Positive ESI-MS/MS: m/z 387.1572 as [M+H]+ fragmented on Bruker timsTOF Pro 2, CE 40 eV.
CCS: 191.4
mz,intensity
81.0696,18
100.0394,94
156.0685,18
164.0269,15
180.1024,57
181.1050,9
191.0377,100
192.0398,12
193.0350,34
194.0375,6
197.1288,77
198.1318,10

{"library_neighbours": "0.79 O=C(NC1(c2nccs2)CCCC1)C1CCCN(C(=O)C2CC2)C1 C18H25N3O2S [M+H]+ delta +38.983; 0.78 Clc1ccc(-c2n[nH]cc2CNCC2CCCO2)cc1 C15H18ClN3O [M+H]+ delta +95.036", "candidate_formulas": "C15H23ClF4N4O (+0.7 ppm), C10H21ClF2N10O2 (-1.6 ppm), C20H23ClN4O2 (-2.7 ppm), C19H28Cl2N2O2 (-7.4 ppm), C13H25F2N4O5P (-8.1 ppm); 114 CHNOPSFCl formulas within 10 ppm", "formula": "C20H23ClN4O2", "fragments": "197.1288 C10H17N2O2+, 191.0377 C10H8ClN2+, 180.1024 C10H14NO2+, 100.0394 C4H6NO2+, 81.0696 C6H9+", "groups": "imide, secondary amine, benzene ring, pyrazole, aryl chloride", "smiles": "O=C1CCC(=O)N1C1CCC(NCc2c[nH]nc2-c2cccc(Cl)c2)CC1"}
